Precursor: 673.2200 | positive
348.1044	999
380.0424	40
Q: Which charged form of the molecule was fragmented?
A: [2M+Na]+
Q: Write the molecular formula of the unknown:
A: C14H14F3N5O
Q: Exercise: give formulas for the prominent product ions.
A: 348.1044 C14H14F3N5NaO+
Q: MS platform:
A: Bruker timsTOF Pro 2
Q: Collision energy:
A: 60 eV
Q: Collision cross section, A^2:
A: 249.1
